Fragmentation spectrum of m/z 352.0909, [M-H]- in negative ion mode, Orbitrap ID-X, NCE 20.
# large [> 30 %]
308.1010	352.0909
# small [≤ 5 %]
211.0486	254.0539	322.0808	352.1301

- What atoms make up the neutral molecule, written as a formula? C16H14F3N3O3
- Major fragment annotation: 308.1010 C15H13F3N3O-, 211.0486 C10H6F3N2-
- Predicted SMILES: O=C(O)C1CCN(C(=O)c2cccc(-n3ccc(C(F)(F)F)n3)c2)C1
